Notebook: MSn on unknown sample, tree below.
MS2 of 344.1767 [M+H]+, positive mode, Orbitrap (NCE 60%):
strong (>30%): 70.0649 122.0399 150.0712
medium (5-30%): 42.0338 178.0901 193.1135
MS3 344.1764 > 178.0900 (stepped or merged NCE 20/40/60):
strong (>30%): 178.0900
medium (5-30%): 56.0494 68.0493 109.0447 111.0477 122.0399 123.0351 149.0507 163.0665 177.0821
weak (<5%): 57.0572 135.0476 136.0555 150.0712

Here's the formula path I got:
C19H23FN3O2+ -(C9H12NO2)-> C10H11FN2+
{"formula": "C19H22FN3O2", "name": "2-[4-(4-fluorophenyl)-1-piperazinyl]-N-(2-hydroxy-5-methylphenyl)acetamide", "smiles": "Cc1ccc(O)c(NC(=O)CN2CCN(c3ccc(F)cc3)CC2)c1"}
